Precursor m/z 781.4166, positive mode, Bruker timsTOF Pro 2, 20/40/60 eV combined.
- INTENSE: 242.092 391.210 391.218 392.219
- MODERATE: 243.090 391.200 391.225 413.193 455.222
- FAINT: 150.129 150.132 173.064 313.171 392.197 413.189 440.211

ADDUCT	[2M+H]+
FORMULA	C23H26N4O2
PRECURSOR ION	C46H53N8O4+
FRAGMENTS	242.092 C13H12N3O2+, 150.129 C10H16N+
GROUPS	amide, benzene ring, pyridine, pyrimidine
SMILES	Cc1nc(-c2cccnc2)[nH]c(=O)c1CCC(=O)N(C)c1ccc(C(C)C)cc1
